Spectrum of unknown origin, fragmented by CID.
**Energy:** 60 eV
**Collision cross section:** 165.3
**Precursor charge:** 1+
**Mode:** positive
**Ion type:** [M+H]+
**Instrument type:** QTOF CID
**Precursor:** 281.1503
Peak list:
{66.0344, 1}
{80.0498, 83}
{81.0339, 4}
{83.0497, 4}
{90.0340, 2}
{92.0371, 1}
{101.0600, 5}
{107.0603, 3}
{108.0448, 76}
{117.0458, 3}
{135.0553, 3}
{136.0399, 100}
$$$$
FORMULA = C14H20N2O4
SMILES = CCOC(=O)CCC(C)NC(=O)c1ccc(C)[nH]c1=O
